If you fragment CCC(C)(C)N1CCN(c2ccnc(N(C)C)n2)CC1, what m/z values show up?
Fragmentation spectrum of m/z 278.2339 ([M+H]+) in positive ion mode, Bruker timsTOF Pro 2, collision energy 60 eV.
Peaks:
71.061 ... 62, 81.045 ... 160 C4H5N2+, 95.048 ... 68 C4H5N3+, 95.061 ... 279, 97.076 ... 59, 108.056 ... 424 C5H6N3+, 122.071 ... 999 C6H8N3+, 124.086 ... 78 C6H10N3+, 136.087 ... 56 C7H10N3+, 137.082 ... 85 C6H9N4+, 138.103 ... 102, 149.083 ... 97 C7H9N4+, 151.098 ... 334 C7H11N4+, 163.098 ... 65 C8H11N4+, 165.114 ... 399 C8H13N4+, 179.129 ... 114 C9H15N4+
CCS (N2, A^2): 173.3
